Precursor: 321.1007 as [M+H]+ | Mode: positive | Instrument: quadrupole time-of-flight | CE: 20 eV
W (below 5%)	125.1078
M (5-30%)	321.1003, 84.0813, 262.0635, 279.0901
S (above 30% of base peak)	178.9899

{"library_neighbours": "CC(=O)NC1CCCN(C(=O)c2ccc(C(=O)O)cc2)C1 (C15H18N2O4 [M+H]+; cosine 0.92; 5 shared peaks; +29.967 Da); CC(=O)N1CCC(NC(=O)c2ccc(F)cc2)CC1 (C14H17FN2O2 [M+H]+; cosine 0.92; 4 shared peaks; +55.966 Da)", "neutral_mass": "320.0928", "formula": "C16H17ClN2O3", "smiles": "CC(=O)NC1CCN(C(=O)c2c(Cl)oc3ccccc23)CC1"}
